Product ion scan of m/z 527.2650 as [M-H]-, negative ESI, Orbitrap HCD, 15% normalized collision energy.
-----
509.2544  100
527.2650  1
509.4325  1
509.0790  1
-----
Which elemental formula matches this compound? C30H40O8. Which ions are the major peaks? 509.2544 C30H37O7-. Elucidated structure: CC(CC(=O)CC(C)C1CC(=O)C2(C)C3=C(C(=O)C(O)C12C)C1(C)CCC(=O)C(C)(C)C1CC3=O)C(=O)O. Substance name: Deacetyl ganoderic acid F.
